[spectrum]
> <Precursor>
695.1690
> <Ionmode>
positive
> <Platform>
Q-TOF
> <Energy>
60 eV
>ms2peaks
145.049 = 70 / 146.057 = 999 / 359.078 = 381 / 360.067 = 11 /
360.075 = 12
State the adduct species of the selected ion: [2M+Na]+. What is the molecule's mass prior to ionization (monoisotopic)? 336.0892. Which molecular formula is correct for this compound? C14H16N4O4S. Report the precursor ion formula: C28H32N8NaO8S2+. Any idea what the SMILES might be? COC(=O)c1cccc(S(=O)(=O)N2CCCn3ncnc32)c1C.
